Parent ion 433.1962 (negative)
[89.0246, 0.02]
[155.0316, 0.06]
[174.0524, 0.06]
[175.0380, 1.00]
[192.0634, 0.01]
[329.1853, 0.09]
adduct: [M+HCOO]-
formula: C19H27F3N2O3
fragments: 329.1853 C17H24F3N2O-; 175.0380 C8H6F3O-; 174.0524 C8H7F3N-; 155.0316 C8H5F2O-
smiles: Cc1cc(C(F)(F)F)ccc1OCC(=O)NCC1CN(CC(C)C)CCO1
instrument: Bruker timsTOF Pro 2
collision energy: 40 eV
ccs: 200.5
